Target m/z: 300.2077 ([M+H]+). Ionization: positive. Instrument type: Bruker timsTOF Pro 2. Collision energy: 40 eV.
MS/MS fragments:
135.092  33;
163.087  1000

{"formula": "C18H25N3O", "smiles": "Cc1cc(C)c(NC(=O)N2C3CCC2CC2(CC2)C3)c(C)n1"}
